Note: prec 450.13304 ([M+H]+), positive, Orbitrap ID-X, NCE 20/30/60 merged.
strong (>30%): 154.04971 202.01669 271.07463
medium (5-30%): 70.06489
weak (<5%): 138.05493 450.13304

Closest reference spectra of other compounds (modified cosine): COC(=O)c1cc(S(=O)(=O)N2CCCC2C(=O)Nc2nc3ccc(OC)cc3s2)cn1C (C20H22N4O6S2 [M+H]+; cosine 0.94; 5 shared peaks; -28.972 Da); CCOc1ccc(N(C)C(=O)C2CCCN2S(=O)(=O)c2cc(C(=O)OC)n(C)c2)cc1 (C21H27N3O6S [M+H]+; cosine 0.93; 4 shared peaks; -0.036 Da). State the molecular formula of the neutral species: C20H23N3O7S. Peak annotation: 271.07463 C11H15N2O4S+; 202.01669 C7H8NO4S+; 138.05493 C7H8NO2+; 70.06489 C4H8N+. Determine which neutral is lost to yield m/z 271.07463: C9H9NO3. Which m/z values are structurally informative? 70.06489 = pyrrolinium (proline/pyrrolidine immonium). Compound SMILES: COC(=O)c1cc(S(=O)(=O)N2CCCC2C(=O)Nc2ccc3c(c2)OCCO3)cn1C.
